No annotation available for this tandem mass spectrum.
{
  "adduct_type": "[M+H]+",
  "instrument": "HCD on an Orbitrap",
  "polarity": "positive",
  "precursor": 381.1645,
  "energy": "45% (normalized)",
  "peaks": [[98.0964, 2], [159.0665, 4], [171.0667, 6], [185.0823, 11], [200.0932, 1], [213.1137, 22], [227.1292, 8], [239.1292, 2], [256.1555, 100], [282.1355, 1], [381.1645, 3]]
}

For [M+H]+ the neutral molecule weighs 381.1645 - 1.0073 = 380.1572.
Taking C17H19F3N6O from the 54 candidates at 5 ppm (-0.1 ppm error, RDBE 10).
Subformula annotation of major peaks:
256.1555 C14H18N5+, loss of C3H2F3NO
227.1292 C13H15N4+, loss of C4H5F3N2O
213.1137 C12H13N4+, loss of C5H7F3N2O
185.0823 C10H9N4+, loss of C7H11F3N2O
171.0667 C9H7N4+, loss of C8H13F3N2O
Q: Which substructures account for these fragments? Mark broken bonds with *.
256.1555 *N1CC(CC)C(c2cnc3cnc4[nH]ccc4n23)C1
213.1137 *C(CC)C(*)c1cnc2cnc3[nH]ccc3n12
185.0823 *CC(*)c1cnc2cnc3[nH]ccc3n12
171.0667 *C(*)c1cnc2cnc3[nH]ccc3n12
Conclusion: Upadacitinib, C17H19F3N6O, CCC1CN(C(=O)NCC(F)(F)F)CC1c1cnc2cnc3[nH]ccc3n12.
